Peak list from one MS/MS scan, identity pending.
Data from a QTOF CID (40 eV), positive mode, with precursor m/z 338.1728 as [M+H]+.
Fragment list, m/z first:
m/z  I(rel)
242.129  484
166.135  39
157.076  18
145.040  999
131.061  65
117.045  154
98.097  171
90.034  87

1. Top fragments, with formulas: 242.129 C14H16N3O+; 145.040 C8H5N2O+; 98.097 C6H12N+
2. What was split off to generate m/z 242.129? C3H4N4
3. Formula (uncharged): C17H19N7O
4. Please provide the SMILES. O=C(c1ccc(-n2cnnn2)cc1)N1CCCCC1Cn1cccn1
5. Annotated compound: 2-[(1H-pyrazol-1-yl)methyl]-1-[4-(1H-1,2,3,4-tetrazol-1-yl)benzoyl]piperidine
